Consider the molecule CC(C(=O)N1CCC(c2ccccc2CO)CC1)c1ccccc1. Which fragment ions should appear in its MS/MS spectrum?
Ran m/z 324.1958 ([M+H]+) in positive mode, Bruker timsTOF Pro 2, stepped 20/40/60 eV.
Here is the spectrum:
LARGE [30-100%]: m/z 174.128 [C12H16N+]; 105.070 [C8H9+]
MEDIUM [5-30%]: m/z 324.197 [C21H26NO2+]; 77.039 [C6H5+]; 103.055 [C8H7+]; 79.055 [C6H7+]
SMALL [0-5%]: m/z 192.139 [C12H18NO+]; 306.186 [C21H24NO+]
CCS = 182.9
